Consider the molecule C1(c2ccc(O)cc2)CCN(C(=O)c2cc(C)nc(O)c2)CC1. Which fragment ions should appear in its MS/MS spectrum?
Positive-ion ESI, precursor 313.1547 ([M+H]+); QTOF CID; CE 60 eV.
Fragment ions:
strong (>30%): 92.051 107.050 108.045 109.053 110.061
medium (5-30%): 77.040 79.056 80.051 82.066 90.035 91.042 91.055 103.055 105.071 106.067 119.050 120.045 124.077 133.066 136.040
